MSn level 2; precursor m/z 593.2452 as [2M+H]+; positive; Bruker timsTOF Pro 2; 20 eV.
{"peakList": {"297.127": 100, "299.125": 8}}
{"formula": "C14H20N2O3S", "fragments": "297.127 C14H21N2O3S+"}
